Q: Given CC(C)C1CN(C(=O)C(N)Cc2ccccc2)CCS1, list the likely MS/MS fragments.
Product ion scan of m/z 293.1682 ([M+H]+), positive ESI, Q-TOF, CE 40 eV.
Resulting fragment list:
77.0388 ... 4 <C6H5+> | 86.0964 ... 2 <C5H12N+> | 90.0375 ... 4 <C3H8NS+> | 91.0543 ... 2 <C7H7+> | 93.0701 ... 5 <C7H9+> | 101.0423 ... 3 <C5H9S+> | 103.0543 ... 20 <C8H7+> | 120.0811 ... 100 <C8H10N+> | 129.0739 ... 2 <C7H13S+> | 146.1002 ... 20 <C7H16NS+>
